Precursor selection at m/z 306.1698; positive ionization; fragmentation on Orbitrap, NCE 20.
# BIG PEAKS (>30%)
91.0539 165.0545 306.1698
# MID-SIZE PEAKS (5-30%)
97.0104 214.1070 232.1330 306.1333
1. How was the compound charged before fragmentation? [M+H]+
2. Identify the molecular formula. C17H23NO4
3. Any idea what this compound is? diethyl (2R,5R)-1-benzylpyrrolidine-2,5-dicarboxylate
4. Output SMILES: CCOC(=O)C1CCC(C(=O)OCC)N1Cc1ccccc1
